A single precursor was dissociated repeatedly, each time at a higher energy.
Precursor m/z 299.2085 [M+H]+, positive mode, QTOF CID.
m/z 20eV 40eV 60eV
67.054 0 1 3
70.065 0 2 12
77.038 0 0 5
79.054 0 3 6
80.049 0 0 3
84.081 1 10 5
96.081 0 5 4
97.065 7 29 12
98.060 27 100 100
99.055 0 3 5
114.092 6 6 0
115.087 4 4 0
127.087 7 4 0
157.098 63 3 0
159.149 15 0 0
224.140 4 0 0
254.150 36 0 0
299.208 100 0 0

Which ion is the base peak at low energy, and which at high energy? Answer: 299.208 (C14H27N4O3+) and 98.060 (C5H8NO+), respectively.
FORMULA	C14H26N4O3
SMILES	CN1CC(NC(=O)NCC2(N(C)C)CCOCC2)CC1=O
